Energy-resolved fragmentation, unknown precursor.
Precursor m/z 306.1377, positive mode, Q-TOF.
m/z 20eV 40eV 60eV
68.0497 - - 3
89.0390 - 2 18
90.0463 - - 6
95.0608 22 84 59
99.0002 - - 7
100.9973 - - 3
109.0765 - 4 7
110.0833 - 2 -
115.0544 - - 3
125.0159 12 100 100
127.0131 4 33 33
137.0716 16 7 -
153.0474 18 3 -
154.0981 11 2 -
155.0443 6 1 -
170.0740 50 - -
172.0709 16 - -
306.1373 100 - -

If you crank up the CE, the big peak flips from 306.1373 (C16H21ClN3O+) to 125.0159 (C7H6Cl+).
Adduct: [M+H]+
Fragments: 170.0740 C9H13ClN+; 154.0981 C7H12N3O+; 153.0474 C9H10Cl+; 137.0716 C7H9N2O+; 125.0159 C7H6Cl+; 95.0608 C5H7N2+; 89.0390 C7H5+
Formula: C16H20ClN3O
Smiles: CC(Cc1ccccc1Cl)NC(=O)CCc1cnn(C)c1
